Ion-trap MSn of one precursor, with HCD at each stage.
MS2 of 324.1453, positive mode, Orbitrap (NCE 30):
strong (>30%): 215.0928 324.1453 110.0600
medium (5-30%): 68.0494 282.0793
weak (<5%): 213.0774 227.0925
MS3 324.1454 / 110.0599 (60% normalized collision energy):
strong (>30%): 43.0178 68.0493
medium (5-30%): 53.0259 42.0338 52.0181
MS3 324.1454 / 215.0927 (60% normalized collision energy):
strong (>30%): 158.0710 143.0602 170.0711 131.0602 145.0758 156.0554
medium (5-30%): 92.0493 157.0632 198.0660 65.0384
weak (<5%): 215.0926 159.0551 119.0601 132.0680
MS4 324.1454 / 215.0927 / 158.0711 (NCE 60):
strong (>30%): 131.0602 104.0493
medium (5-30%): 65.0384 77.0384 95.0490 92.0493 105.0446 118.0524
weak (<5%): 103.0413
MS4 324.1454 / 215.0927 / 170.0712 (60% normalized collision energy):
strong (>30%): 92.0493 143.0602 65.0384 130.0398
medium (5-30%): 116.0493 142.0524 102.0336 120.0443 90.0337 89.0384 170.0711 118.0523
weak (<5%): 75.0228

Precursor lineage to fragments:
C17H18N5O2+, minus C11H10N4O gives C6H8NO+
C17H18N5O2+, minus C6H7NO gives C11H11N4O+, minus C2H3NO gives C9H8N3+
C17H18N5O2+, minus C6H7NO gives C11H11N4O+, minus CH3NO gives C10H8N3+
Question: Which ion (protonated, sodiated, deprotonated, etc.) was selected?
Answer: [M+H]+
Question: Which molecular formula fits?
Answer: C17H17N5O2
Question: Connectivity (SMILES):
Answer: n1c(C2=C(O)CN(Cc3c(C)noc3C)C2=N)[nH]c2ccccc12
